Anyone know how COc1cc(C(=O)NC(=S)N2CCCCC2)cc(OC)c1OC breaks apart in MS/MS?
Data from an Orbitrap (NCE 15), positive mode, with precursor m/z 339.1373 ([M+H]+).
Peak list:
big peaks, over 30%:
128.0528 [C6H10NS+] 195.0653 [C10H11O4+]
mid-size peaks, 5 to 30%:
86.0963 [C5H12N+] 339.1375 [C16H23N2O4S+]
small peaks, up to 5%:
254.0485 [C11H12NO4S+]
